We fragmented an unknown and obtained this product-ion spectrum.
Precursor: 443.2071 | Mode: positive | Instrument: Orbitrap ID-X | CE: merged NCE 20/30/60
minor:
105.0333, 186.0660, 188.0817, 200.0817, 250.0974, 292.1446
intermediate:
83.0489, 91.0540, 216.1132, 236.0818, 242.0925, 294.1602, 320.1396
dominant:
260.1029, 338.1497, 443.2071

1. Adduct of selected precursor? [M+H]+
2. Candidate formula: C26H26N4O3
3. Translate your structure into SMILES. COc1cccc(NC(=O)c2cnn3c2NC2=C(C(=O)CC(C)(C)C2)C3c2ccccc2)c1
